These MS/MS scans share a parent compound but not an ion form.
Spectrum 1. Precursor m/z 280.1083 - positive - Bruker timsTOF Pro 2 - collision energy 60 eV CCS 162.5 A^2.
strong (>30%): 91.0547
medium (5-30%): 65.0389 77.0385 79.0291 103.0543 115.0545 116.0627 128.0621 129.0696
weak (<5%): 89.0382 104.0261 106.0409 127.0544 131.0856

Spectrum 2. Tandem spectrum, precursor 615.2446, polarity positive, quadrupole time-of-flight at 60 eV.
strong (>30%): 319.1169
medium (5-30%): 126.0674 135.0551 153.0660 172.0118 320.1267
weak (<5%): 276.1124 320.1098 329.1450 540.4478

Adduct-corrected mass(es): 296.1276 from 280.1083 as [M+H-NH3]+; 296.1277 from 615.2446 as [2M+Na]+.
FORMULA	C16H16N4O2
FRAGMENTS	from the [M+H-NH3]+ precursor, 128.0621 C10H8+; 116.0627 C9H8+; 115.0545 C9H7+; 91.0547 C7H7+; 79.0291 C4H3N2+
SMILES	NC(=O)c1nccnc1C(=O)N1CCC(c2ccccc2)C1
